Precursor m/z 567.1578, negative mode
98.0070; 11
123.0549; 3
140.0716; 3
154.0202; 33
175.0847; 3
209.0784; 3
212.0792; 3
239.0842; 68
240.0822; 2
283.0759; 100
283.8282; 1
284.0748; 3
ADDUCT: [2M-H]-
FORMULA: C12H16N2O4S
FRAGMENTS: 283.0759 C12H15N2O4S-; 98.0070 C4H4NS-
RDBE: 6
SMILES: Cc1ncsc1C(=O)N(CC(=O)O)C1CCOCC1
NAME: 2-[1-(4-methyl-1,3-thiazol-5-yl)-N-(oxan-4-yl)formamido]acetic acid
INSTRUMENT: Bruker timsTOF Pro 2
COLLISION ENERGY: stepped 20/40/60 eV
CCS: 230.8
